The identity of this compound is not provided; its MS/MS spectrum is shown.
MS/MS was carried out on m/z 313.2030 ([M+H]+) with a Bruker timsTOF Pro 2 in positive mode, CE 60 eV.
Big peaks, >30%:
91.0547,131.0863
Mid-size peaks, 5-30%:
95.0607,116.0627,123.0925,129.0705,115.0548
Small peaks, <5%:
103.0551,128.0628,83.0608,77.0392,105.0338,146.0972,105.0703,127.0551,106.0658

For [M+H]+ the neutral molecule weighs 313.2030 - 1.0073 = 312.1957.
Accurate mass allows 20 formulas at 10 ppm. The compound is C18H24N4O (+2.3 ppm, 9 rings plus double bonds).
Key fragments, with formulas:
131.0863 C10H11+, loss of C8H14N4O
129.0705 C10H9+, loss of C8H16N4O
128.0628 C10H8+, loss of C8H17N4O
123.0925 C7H11N2+, loss of C11H14N2O
116.0627 C9H8+, loss of C9H17N4O
115.0548 C9H7+, loss of C9H18N4O
103.0551 C8H7+, loss of C10H18N4O
95.0607 C5H7N2+, loss of C13H18N2O
91.0547 C7H7+, loss of C11H18N4O; benzyl/tropylium
Here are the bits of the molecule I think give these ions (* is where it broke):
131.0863 *CCCC(*)c1ccccc1
129.0705 *CCCC(*)c1ccccc1
123.0925 *C(C)Cc1cc(C)[nH]n1
116.0627 *CCC(*)c1ccccc1
Annotated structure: N-[1-(5-methyl-1H-pyrazol-3-yl)propan-2-yl]-2-phenylpyrrolidine-1-carboxamide (C18H24N4O), Cc1cc(CC(C)NC(=O)N2CCCC2c2ccccc2)n[nH]1
